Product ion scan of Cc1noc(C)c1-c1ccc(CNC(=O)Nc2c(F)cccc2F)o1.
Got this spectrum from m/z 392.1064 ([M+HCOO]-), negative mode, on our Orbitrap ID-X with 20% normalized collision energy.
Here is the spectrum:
strong (>30%): 128.0309 346.0996
medium (5-30%): 151.0304 191.0816 303.0939 326.0936
weak (<5%): 41.9980 44.9976
